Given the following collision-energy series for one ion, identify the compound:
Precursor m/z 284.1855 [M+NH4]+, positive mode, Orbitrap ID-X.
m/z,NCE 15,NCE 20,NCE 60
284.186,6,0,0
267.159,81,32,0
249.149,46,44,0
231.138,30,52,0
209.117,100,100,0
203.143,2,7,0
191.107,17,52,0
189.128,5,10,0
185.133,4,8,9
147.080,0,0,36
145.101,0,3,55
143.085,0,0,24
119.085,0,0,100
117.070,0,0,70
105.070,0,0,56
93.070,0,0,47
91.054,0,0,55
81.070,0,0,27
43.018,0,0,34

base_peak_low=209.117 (C12H17O3+); base_peak_high=119.085 (C9H11+)
Fragments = 267.159 C15H23O4+, 249.149 C15H21O3+, 231.138 C15H19O2+, 209.117 C12H17O3+, 191.107 C12H15O2+, 147.080 C10H11O+, 145.101 C11H13+, 143.085 C11H11+
Formula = C15H22O4
Np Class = Terpenoids / Sesquiterpenoids / Iphionane sesquiterpenoids
Smiles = C1CC(O)C2(C(C)=O)CC(C(=C)C(=O)O)CCC12C
Name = Cyperanic acid
Reported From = Dittrichia viscosa
